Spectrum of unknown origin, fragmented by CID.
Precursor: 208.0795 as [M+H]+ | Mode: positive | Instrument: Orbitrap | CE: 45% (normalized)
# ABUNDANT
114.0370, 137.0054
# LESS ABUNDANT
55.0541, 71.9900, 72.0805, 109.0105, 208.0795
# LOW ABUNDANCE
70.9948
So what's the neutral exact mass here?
207.0718
Calculated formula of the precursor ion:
C11H14NOS+
Which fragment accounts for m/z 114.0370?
C5H8NS+
Chemical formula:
C11H13NOS
Can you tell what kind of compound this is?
Phenols / 1-hydroxy-4-unsubstituted benzenoids
Which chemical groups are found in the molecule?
phenol; benzene ring; pyrrolidine
SMILES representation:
Oc1ccccc1C(=S)N1CCCC1
What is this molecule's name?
K-Ras-IN-1
